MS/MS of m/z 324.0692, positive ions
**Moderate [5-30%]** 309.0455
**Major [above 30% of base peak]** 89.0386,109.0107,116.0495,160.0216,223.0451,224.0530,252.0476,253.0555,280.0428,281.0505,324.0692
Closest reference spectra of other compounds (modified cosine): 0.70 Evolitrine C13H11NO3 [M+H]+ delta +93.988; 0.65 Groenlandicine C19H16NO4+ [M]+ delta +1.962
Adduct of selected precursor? [M+H]+
Calc. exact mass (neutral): 323.0616
Give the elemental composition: C18H13NO3S
Precursor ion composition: C18H14NO3S+
For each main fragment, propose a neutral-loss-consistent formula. 309.0455 C17H11NO3S+, 281.0505 C16H11NO2S+, 280.0428 C16H10NO2S+, 252.0476 C15H10NOS+
Neutral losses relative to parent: CH3 (a methyl radical) to 309.0455
What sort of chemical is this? Benzopyrans / 1-benzopyrans
Structure, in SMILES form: CCc1cc2c(=O)c(-c3nc4ccccc4s3)coc2cc1O
Instrument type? Orbitrap ID-X, MSn scans merged into one pseudo-MS2
Energy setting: stepped or merged NCE 20/40/60
